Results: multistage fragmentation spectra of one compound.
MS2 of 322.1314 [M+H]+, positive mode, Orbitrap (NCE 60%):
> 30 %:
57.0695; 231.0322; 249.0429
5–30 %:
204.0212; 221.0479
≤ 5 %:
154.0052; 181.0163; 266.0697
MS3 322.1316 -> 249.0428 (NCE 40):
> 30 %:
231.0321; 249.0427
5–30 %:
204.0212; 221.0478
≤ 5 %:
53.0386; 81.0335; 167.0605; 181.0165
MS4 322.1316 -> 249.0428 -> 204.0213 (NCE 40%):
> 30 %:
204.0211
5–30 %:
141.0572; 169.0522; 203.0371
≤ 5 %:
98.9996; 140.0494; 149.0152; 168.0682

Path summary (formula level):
C16H21ClN3O2+ -(C4H11N)-> C12H10ClN2O2+ -(CH3NO)-> C11H7ClNO+
FORMULA	C16H20ClN3O2
SMILES	CC(C)(C)NC(=O)C1CCN(c2nc3ccc(Cl)cc3o2)C1
